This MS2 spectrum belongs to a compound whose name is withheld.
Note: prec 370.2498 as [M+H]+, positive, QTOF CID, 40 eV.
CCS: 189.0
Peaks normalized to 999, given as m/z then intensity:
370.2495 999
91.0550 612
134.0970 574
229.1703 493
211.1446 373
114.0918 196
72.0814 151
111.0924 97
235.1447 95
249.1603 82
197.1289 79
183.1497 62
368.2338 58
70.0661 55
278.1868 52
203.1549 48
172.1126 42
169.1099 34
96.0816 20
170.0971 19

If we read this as [M+H]+, the neutral should be 370.2498 - 1.0073 = 369.2425 Da.
Entry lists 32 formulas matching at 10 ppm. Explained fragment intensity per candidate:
C15H31N9S +0.6 ppm, 88%
C19H32FN3O3 -0.7 ppm, 81%
C22H31N3O2 +2.4 ppm, 98%
C15H28FN9O +6.6 ppm, 82%
C19H35N3O2S -6.7 ppm, 79%
Since C22H31N3O2 explains more fragment intensity than any rival, it was chosen (+2.4 ppm, RDBE 9).
Fragment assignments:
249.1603 C14H21N2O2+, loss of C8H11N
235.1447 C13H19N2O2+, loss of C9H13N
229.1703 C15H21N2+, loss of C7H11NO2
211.1446 C11H19N2O2+, loss of C11H13N
134.0970 C9H12N+, loss of C13H20N2O2
114.0918 C6H12NO+, loss of C16H20N2O
111.0924 C6H11N2+, loss of C16H21NO2
91.0550 C7H7+, loss of C15H25N3O2; benzyl/tropylium
72.0814 C4H10N+, loss of C18H22N2O2
Conclusion: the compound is O=C1C(N2CC3CN(Cc4ccccc4)CC3C2)CCN1C1CCOCC1, formula C22H31N3O2.
